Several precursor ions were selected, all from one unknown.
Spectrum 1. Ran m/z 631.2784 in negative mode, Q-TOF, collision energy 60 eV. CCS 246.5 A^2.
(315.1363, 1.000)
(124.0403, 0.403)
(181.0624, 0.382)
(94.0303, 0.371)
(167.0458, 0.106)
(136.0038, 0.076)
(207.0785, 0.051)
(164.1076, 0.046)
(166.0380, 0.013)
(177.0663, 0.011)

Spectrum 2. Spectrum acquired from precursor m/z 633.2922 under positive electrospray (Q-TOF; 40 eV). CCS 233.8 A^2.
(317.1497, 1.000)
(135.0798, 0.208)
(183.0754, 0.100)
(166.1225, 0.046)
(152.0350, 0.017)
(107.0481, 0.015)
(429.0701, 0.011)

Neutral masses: 316.1428 from 631.2784 as [2M-H]-, 316.1425 from 633.2922 as [2M+H]+.
formula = C17H20N2O4
fragments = from the [2M-H]- precursor, 315.1363 C17H19N2O4-; 181.0624 C8H9N2O3-; 167.0458 C7H7N2O3-; 124.0403 C6H6NO2-; 94.0303 C5H4NO-
smiles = COc1cc(=O)[nH]cc1C(=O)N(C)C(C)Cc1ccc(O)cc1
